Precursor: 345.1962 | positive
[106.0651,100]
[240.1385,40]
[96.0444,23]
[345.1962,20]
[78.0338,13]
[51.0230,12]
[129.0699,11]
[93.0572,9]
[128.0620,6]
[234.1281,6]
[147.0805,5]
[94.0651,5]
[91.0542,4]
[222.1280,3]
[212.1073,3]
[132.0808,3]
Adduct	[M+H]+
Formula	C23H24N2O
Smiles	CC(CCc1ccccn1)(CCc1ccccn1)C(=O)c1ccccc1
Instrument	Orbitrap ID-X, MSn scans merged into one pseudo-MS2
Collision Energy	stepped or merged NCE 20/30/40/60
